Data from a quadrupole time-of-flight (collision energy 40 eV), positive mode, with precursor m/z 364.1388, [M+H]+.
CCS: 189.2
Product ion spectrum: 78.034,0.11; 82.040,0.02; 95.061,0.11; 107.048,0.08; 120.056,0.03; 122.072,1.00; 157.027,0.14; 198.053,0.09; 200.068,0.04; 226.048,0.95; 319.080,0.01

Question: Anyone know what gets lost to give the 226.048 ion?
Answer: C6H10N4
Question: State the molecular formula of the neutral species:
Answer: C17H16F3N5O
Question: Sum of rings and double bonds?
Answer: 11
Question: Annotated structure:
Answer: Cn1c(C(=O)NC2(c3nnc[nH]3)CCC2)cc2cc(C(F)(F)F)ccc21
